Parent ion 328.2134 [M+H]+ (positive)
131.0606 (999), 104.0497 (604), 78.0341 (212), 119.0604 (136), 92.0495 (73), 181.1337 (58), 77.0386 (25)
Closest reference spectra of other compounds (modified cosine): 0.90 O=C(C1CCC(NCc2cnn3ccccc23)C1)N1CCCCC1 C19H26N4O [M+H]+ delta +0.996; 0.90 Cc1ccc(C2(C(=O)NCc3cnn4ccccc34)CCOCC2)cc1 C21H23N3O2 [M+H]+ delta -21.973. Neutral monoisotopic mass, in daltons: 327.2059. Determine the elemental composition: C18H25N5O. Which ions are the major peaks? 131.0606 C8H7N2+, 104.0497 C7H6N+, 78.0341 C5H4N+. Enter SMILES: CN1CCCC2(CCN(C(=O)NCc3cnn4ccccc34)C2)C1. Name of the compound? 7-methyl-N-({pyrazolo[1,5-a]pyridin-3-yl}methyl)-2,7-diazaspiro[4.5]decane-2-carboxamide. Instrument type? Bruker timsTOF Pro 2. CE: 60 eV. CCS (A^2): 172.7.
